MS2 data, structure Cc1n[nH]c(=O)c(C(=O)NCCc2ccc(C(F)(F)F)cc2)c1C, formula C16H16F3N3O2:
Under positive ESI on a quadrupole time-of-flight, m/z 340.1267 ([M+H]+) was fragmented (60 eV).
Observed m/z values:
DOMINANT at m/z 133.045 [C9H6F+],153.051 [C9H7F2+].
INTERMEDIATE at m/z 77.039 [C6H5+],95.049,123.056 [C6H7N2O+],127.036 [C7H5F2+],150.066 [C7H8N3O+],151.048.
